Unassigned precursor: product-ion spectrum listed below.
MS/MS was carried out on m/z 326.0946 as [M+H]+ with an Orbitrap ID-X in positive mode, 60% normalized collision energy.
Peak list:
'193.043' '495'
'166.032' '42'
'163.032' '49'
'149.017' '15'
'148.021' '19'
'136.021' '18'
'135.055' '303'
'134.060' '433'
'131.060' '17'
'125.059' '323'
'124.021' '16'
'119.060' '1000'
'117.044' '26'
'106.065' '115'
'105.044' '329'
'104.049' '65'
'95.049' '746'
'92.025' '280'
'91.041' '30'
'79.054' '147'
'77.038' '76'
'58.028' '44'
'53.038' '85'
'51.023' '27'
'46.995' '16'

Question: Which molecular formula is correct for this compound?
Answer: C17H15N3O2S
Question: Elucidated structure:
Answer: COc1ccc(C=NN=C2SCC(=O)N2c2ccccc2)cc1
Question: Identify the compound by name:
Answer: 4-methoxybenzaldehyde (4-oxo-3-phenyl-1,3-thiazolidin-2-ylidene)hydrazone
